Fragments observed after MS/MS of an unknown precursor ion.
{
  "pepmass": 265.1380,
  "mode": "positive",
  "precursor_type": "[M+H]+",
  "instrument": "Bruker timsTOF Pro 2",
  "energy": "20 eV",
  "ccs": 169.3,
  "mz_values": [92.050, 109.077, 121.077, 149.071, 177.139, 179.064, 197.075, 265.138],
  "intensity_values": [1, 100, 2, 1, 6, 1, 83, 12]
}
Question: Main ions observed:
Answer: 197.075 C9H13N2OS+, 177.139 C11H17N2+, 109.077 C6H9N2+
Question: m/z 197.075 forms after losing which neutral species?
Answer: C5H8
Question: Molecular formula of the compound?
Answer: C14H20N2OS
Question: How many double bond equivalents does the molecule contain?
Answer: 6
Question: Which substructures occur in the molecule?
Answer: amide, aniline nitrogen, thioether, benzene ring
Question: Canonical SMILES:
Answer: CSCC(=O)Nc1cccc(NC2CCCC2)c1
